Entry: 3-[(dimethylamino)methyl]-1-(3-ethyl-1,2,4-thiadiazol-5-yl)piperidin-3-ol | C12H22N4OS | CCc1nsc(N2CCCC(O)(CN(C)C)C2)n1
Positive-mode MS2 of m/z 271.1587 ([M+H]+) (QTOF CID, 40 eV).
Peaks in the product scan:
high (>30%):
121.0764 [C7H9N2+] / 153.0485 [C7H9N2S+] / 208.0908 [C10H14N3S+]
mid (5-30%):
94.0656 [C6H8N+] / 110.0970 [C7H12N+] / 126.0374 / 156.0595 [C6H10N3S+]
low (<5%):
77.0395 / 79.0547 [C6H7+] / 82.0656 [C5H8N+] / 88.0223 / 99.0268 / 109.0760 [C6H9N2+]
